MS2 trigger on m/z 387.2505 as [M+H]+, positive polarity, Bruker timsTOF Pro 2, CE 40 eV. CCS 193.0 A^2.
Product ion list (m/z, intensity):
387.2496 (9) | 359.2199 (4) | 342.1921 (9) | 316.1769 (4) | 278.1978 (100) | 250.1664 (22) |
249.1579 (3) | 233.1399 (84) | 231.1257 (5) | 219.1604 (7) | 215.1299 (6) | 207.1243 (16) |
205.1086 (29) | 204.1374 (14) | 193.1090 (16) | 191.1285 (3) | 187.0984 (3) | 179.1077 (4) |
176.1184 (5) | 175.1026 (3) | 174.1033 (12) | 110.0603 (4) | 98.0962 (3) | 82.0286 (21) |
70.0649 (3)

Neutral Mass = 386.2430
Formula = C20H30N6O2
Groups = amide, tertiary amine, aniline nitrogen, pyrrolidine, pyrimidine
Smiles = CCc1nocc1CN(C)C(=O)c1nc(C)c(C)c(N2CCC(N(C)C)C2)n1
